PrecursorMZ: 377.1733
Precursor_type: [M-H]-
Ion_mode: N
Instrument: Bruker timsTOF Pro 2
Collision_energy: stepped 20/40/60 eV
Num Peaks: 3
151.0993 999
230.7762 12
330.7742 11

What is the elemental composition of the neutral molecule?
C20H22N6O2
Major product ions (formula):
151.0993 C7H11N4-
Key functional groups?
urea, benzene ring, pyridine, piperidine
Molecular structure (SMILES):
O(c1ccc(C)cc1)c1ccc(NC(=O)N2CCC(c3nnc[nH]3)CC2)cn1
Identify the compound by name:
N-[6-(4-methylphenoxy)pyridin-3-yl]-4-(4H-1,2,4-triazol-3-yl)piperidine-1-carboxamide
